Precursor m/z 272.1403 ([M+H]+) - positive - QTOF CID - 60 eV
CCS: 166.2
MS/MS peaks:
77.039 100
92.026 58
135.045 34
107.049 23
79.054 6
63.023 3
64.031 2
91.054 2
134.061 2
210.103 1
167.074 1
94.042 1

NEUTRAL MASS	271.1321
PRECURSOR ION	C15H18N3O2+
FRAGMENTS	135.045 C8H7O2+; 107.049 C7H7O+; 92.026 C4H2N3+; 79.054 C6H7+; 77.039 C6H5+
DIAGNOSTIC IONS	135.045 = methylenedioxybenzyl or methoxybenzoyl; 77.039 = phenyl
FORMULA	C15H17N3O2
RDBE	9
GROUPS	amide, methoxy, benzene ring, pyrazole
SMILES	COc1ccc(C(=O)Nc2[nH]nc(C3CC3)c2C)cc1
